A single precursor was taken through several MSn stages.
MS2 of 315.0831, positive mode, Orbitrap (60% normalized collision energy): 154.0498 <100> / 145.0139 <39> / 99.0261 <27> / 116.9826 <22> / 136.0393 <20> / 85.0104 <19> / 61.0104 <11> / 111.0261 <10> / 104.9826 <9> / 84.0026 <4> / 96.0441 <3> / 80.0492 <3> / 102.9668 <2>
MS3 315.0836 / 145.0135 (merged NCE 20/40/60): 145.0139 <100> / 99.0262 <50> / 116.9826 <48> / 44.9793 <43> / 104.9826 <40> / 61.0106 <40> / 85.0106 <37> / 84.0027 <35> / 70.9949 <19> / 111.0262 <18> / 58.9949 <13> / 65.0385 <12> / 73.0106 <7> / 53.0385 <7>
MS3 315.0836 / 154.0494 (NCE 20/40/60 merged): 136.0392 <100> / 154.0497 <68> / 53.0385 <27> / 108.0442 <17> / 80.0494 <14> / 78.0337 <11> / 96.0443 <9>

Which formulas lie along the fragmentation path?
C13H19N2O3S2+, minus C7H10N2O3 gives C6H9S2+
Precursor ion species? [M+H]+
Formula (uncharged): C13H18N2O3S2
What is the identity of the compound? N-[(6-hydroxy-1,4-dithiepan-6-yl)methyl]-1-methyl-2-oxo-1,2-dihydropyridine-3-carboxamide
Best-matching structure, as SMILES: Cn1cccc(C(=O)NCC2(O)CSCCSC2)c1=O
